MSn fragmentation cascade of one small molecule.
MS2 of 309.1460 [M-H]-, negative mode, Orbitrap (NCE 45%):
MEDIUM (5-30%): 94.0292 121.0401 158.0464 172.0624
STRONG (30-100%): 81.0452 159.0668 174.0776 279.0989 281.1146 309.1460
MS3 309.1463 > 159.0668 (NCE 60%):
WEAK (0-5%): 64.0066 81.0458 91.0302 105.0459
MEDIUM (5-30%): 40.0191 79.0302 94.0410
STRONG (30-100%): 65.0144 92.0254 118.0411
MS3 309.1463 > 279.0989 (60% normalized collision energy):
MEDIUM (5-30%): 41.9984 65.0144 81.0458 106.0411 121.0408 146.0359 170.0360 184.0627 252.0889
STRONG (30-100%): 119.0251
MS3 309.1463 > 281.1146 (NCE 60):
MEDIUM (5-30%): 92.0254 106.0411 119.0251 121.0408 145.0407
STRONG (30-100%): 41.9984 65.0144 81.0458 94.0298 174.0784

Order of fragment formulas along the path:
C16H17N6O- -(C8H10N2O)-> C8H7N4-
C16H17N6O- -(C2H6)-> C14H11N6O-
C16H17N6O- -(C2H4)-> C14H13N6O-
1. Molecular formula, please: C16H18N6O
2. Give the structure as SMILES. CCOc1ccc(CNc2cc(-n3ccnc3C)ncn2)cn1
